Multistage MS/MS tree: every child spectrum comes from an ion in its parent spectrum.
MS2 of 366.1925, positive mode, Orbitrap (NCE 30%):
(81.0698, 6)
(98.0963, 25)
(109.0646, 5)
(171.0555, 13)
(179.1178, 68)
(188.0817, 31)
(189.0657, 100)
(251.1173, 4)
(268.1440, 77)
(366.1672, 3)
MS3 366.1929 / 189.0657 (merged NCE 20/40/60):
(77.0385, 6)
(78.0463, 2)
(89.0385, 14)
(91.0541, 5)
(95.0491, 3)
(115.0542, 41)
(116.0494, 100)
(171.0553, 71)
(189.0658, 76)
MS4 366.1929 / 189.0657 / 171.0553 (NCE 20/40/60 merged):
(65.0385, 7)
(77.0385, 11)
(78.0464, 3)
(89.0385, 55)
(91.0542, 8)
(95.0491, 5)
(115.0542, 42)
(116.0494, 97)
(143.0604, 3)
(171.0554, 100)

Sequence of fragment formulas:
C20H24N5O2+, minus C10H15N3 gives C10H9N2O2+, minus H2O gives C10H7N2O+
adduct	[M+H]+
formula	C20H23N5O2
name	N-[1-(3-ETHYL-1,2,4-OXADIAZOL-5-YL)CYCLOHEXYL]-3-PHENYL-1H-PYRAZOLE-5-CARBOXAMIDE
smiles	c1c(-c2ccccc2)n[nH]c1C(=O)NC1(c2nc(CC)no2)CCCCC1
